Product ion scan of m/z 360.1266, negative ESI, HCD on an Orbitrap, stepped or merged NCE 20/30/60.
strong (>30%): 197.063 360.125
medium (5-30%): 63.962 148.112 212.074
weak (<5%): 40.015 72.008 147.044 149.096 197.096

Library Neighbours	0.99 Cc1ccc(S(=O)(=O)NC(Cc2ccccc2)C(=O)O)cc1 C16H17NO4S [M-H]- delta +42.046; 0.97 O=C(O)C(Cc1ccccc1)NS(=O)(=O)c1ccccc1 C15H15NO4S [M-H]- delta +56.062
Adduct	[M-H]-
Candidate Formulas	C12H26ClFN3O4P (+1.5 ppm), C11H19N7O7 (-2.0 ppm), C19H23NO4S (-2.5 ppm), C9H19ClF3N9O (-4.0 ppm), C12H28NO7PS (+4.1 ppm); 42 CHNOPSFCl formulas within 5 ppm
Formula	C19H23NO4S
Fragments	212.074 C10H14NO2S-; 197.063 C10H13O2S-; 63.962 O2S-
Smiles	CC(C)(C)c1ccc(S(=O)(=O)NC(Cc2ccccc2)C(=O)O)cc1
Name	((4-(tert-butyl)phenyl)sulfonyl)phenylalanine
